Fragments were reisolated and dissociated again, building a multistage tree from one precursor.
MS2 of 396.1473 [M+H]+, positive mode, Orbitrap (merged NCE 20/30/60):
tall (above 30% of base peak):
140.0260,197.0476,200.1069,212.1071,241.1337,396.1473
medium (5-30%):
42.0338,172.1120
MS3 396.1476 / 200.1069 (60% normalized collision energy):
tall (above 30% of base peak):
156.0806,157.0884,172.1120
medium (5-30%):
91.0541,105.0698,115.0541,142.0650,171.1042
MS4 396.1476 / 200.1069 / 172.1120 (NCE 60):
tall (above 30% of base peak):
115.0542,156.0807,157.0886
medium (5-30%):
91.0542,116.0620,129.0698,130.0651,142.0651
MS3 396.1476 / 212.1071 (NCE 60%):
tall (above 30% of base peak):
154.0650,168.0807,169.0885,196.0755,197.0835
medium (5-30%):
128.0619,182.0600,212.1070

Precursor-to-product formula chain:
C22H23ClN3O2+, minus C9H9ClN2O gives C13H14NO+, minus CO gives C12H14N+
C22H23ClN3O2+, minus C8H9ClN2O gives C14H14NO+
Formula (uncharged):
C22H22ClN3O2
Inferred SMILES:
Cc1ccc2c(c1)c(=O)c1c(n2C)CCN(CC(=O)Nc2ccccc2Cl)C1
Compound:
N-(2-CHLOROPHENYL)-2-{5,8-DIMETHYL-10-OXO-1H,2H,3H,4H,5H,10H-BENZO[B]1,6-NAPHTHYRIDIN-2-YL}ACETAMIDE
